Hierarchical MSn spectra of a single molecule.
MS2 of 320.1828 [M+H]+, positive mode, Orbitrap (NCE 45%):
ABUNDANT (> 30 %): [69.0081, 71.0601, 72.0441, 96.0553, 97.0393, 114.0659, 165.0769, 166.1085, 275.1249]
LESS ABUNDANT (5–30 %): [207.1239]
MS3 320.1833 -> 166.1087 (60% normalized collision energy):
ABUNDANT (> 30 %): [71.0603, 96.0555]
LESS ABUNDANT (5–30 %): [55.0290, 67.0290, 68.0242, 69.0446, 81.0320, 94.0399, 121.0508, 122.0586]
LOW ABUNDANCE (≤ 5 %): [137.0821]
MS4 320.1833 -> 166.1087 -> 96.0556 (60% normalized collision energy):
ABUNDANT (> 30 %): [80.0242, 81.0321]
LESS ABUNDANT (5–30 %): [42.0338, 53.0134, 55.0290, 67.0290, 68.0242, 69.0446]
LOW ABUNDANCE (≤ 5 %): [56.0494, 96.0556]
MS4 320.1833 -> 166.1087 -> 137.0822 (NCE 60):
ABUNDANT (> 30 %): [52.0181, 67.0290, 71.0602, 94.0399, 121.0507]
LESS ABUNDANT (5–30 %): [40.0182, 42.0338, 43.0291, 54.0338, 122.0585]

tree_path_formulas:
C14H22N7O2+ -(C7H10N2O2)-> C7H12N5+ -(CH3N)-> C6H9N4+
Formula	C14H21N7O2
Smiles	n1nc(Oc2nc(NCC)nc(N(C)C)n2)ccc1OCCC
